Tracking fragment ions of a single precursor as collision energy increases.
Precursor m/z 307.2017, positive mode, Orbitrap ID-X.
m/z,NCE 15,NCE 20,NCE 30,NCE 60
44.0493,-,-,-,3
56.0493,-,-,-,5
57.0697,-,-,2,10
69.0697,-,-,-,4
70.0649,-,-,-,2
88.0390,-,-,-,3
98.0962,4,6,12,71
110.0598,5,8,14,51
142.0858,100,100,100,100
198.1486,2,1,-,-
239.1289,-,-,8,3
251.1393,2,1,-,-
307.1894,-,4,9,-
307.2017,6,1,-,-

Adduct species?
[M+H]+
Formula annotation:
C17H26N2O3
Give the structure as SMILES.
Cc1cnccc1OCC1CCN(C(=O)OC(C)(C)C)CC1
